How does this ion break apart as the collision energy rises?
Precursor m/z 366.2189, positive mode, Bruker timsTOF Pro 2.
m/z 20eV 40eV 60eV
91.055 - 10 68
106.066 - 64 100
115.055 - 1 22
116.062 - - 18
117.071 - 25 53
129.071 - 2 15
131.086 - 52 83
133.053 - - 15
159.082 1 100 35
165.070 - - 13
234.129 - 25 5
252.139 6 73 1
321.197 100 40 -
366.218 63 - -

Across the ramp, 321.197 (C21H25N2O+) is the base peak at the low end and 106.066 (C7H8N+) at the high end.
Selected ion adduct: [M+H]+
Major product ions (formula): 321.197 C21H25N2O+, 252.139 C17H18NO+, 234.129 C17H16N+, 159.082 C11H11O+, 133.053 C8H7NO+, 131.086 C10H11+, 129.071 C10H9+, 117.071 C9H9+
Molecular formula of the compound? C22H27N3O2
Proposed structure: NC(=O)C1CCCN1Cc1cccc(NC(=O)CCCc2ccccc2)c1
